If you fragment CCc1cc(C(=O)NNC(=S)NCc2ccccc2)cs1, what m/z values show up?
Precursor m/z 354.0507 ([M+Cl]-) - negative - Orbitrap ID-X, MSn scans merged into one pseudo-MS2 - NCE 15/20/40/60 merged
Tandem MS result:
low, up to 5% at m/z 57.9754; 41.9983; 163.0336; 179.0281.
mid, 5 to 30% at m/z 284.0863; 193.0313; 71.9786; 57.0092; 211.0005; 111.0274.
high, over 30% at m/z 169.0440; 318.0731.
